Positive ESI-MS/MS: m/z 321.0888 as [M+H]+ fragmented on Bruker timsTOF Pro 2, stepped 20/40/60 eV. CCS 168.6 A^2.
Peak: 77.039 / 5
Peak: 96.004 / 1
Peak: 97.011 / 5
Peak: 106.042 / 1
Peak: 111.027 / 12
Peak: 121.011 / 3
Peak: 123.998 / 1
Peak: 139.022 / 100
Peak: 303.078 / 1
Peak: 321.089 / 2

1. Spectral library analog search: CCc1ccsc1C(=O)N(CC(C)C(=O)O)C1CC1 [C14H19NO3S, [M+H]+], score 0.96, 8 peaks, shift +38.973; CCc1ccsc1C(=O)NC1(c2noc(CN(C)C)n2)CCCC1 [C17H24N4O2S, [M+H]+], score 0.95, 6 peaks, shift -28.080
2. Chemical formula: C13H15F3N2O2S
3. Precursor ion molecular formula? C13H16F3N2O2S+
4. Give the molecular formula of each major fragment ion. 111.027 C6H7S+; 97.011 C5H5S+
5. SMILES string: CCc1ccsc1C(=O)NC1CCN(CC(F)(F)F)C1=O
